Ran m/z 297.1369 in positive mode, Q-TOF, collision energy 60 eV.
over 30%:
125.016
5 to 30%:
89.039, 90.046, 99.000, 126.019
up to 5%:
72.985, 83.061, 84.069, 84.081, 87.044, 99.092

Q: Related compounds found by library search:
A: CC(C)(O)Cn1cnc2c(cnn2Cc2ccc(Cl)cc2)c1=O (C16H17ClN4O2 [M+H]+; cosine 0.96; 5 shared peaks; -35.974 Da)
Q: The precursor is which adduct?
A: [M+H]+
Q: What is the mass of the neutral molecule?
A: 296.1292
Q: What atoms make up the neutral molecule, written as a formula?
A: C15H21ClN2O2
Q: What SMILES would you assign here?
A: O=C(O)CCCN1CCN(Cc2ccc(Cl)cc2)CC1
Q: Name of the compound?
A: 4-{4-[(4-chlorophenyl)methyl]piperazin-1-yl}butanoic acid
